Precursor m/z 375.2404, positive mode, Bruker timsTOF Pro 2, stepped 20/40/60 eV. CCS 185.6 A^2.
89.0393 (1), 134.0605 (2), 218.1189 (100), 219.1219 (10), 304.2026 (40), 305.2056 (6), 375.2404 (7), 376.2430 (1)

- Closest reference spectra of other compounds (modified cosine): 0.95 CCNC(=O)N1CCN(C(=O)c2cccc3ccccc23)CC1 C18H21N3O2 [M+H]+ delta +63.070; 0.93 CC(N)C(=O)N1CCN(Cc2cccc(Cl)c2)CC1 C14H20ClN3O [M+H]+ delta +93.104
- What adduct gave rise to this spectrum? [M+H]+
- Neutral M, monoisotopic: 374.2318
- Which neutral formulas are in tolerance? C17H31FN4O4 (+0.5 ppm), C13H30N10OS (+1.7 ppm), C20H30N4O3 (+3.6 ppm), C25H30N2O (-7.2 ppm), C20H33ClF2N2 (+8.3 ppm); 30 CHNOPSFCl formulas within 10 ppm
- Predicted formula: C20H30N4O3
- Structure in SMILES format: CCNC(=O)N1CCN(C(=O)c2ccc(CNC(=O)C(C)(C)C)cc2)CC1
